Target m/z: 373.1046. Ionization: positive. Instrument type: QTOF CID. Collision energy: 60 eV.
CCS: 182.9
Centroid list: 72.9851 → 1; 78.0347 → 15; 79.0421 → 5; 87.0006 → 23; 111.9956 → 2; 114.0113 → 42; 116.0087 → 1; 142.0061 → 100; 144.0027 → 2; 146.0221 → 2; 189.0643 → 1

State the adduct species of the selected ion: [M+H]+. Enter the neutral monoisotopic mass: 372.0965. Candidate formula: C16H16ClF3N4O. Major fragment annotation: 142.0061 C6H5ClNO+. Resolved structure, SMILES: C1CN(c2ccc(C(F)(F)F)cn2)CCN1C(=O)c1cc(Cl)cn1C.
